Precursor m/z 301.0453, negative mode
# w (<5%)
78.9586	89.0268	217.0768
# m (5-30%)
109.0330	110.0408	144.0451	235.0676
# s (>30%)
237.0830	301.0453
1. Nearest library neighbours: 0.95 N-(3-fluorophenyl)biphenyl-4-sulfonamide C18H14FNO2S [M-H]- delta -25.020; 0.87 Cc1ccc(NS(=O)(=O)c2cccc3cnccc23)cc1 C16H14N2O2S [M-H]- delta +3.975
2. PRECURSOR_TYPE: [M-H]-
3. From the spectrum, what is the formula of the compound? C15H11FN2O2S
4. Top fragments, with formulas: 110.0408 C6H5FN-, 89.0268 C6H3N-
5. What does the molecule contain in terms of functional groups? aniline nitrogen, sulfonamide, benzene ring, pyridine, aryl fluoride
6. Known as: N-(3-fluorophenyl)quinoline-6-sulfonamide
7. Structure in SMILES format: c1c(F)cccc1NS(=O)(=O)c1ccc2ncccc2c1
8. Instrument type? Orbitrap ID-X
9. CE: stepped or merged NCE 20/45/60
